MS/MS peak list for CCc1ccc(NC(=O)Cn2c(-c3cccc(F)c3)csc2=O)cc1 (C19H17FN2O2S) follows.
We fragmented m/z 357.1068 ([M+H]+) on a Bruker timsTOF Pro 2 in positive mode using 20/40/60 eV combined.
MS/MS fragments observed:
BIG PEAKS (over 30%):
109.045 [C7H6F+] 180.029 [C9H7FNS+] 208.023 [C10H7FNOS+] 236.018 [C11H7FNO2S+]
MID-SIZE PEAKS (5 to 30%):
153.017 182.024
SMALL PEAKS (up to 5%):
133.011 152.010 155.013 160.022 [C9H6NS+] 210.019
CCS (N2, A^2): 184.5
